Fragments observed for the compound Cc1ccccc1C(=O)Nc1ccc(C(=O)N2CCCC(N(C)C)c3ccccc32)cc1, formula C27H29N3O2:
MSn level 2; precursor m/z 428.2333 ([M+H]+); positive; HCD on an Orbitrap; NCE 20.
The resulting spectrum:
238.086:100 383.175:21
